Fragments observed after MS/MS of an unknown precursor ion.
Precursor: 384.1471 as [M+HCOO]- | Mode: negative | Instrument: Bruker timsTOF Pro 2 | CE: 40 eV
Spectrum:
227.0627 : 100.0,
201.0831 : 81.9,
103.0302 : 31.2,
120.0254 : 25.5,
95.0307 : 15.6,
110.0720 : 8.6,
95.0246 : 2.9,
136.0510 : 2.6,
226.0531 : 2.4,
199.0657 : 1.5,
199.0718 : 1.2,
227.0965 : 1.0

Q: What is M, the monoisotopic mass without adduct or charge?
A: 339.1495
Q: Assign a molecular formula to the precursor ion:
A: C19H19FN5O3-
Q: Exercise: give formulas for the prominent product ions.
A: 227.0627 C13H8FN2O-, 201.0831 C12H10FN2-, 120.0254 C7H3FN-, 103.0302 C6H3N2-, 95.0307 C6H4F-
Q: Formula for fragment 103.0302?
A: C6H3N2-
Q: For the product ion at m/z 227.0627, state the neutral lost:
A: C6H11N3O2
Q: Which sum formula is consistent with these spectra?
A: C18H18FN5O
Q: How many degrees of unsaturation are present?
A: 12
Q: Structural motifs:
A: urea, benzene ring, pyridine, pyrazole, aryl fluoride
Q: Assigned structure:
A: Cc1nn(C)cc1NC(=O)NC(c1cccc(F)c1)c1ccccn1
Q: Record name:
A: 3-(1,3-dimethyl-1H-pyrazol-4-yl)-1-[(3-fluorophenyl)(pyridin-2-yl)methyl]urea
